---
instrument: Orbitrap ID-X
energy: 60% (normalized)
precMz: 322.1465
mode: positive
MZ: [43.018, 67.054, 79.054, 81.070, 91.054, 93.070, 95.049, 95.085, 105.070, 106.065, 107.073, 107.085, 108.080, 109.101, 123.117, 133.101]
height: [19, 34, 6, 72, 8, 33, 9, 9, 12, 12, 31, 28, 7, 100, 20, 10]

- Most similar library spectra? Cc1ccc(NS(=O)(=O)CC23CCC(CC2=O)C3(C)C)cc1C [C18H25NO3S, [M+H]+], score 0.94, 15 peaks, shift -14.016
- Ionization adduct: [M+H]+
- What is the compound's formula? C17H23NO3S
